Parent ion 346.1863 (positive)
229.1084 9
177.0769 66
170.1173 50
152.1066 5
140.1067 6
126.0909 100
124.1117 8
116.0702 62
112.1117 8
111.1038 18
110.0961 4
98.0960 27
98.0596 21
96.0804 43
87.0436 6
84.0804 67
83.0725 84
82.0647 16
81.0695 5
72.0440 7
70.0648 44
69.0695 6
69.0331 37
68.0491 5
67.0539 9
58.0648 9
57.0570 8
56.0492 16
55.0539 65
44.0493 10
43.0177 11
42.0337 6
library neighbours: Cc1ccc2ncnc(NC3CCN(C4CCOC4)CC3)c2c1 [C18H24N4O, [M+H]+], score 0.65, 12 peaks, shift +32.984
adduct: [M+H]+
neutral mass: 345.1801
formula: C17H23N5O3
fragments: 177.0769 C8H9N4O+, 170.1173 C9H16NO2+, 126.0909 C7H12NO+, 116.0702 C5H10NO2+, 84.0804 C5H10N+, 83.0725 C5H9N+, 70.0648 C4H8N+, 55.0539 C4H7+
diagnostic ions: 84.0804 = tetrahydropyridinium (piperidine type)
groups: alcohol; tertiary amine; piperidine; pyrazole; pyrimidine
smiles: n1cc(-c2cnn(C)c2)cnc1OC1CCN(C2COCC2O)CC1
instrument: Orbitrap ID-X
collision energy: NCE 60
